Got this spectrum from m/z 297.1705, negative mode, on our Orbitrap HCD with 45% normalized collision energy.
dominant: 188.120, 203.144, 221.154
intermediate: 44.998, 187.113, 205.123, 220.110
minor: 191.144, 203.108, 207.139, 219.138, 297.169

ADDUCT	[M+HCOO]-
FORMULA	C15H24O3
RDBE	4
CLASS	Organooxygen compounds / Carbonyl compounds
GROUPS	ketone; alcohol
NAME	2alpha,11-dihydroxy-6-oxodrim-7-ene
SMILES	CC1=CC(=O)C2C(C)(C)CC(O)CC2(C)C1CO
MAIN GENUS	Aspergillus
